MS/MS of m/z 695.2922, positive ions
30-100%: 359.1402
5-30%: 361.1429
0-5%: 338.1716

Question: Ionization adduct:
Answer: [2M+Na]+
Question: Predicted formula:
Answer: C17H24N2O3S
Question: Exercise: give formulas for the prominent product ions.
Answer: 359.1402 C17H24N2NaO3S+
Question: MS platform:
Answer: Bruker timsTOF Pro 2
Question: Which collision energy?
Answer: 60 eV
Question: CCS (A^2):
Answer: 260.8
